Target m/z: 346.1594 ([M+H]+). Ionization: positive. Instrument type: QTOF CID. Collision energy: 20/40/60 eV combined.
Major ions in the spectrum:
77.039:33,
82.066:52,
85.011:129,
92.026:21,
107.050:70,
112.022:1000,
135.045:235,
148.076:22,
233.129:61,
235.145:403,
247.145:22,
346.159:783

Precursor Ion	C18H24N3O2S+
Formula	C18H23N3O2S
Smiles	COc1cccc(C(=O)N(Cc2scnc2C)CC2CCNC2)c1
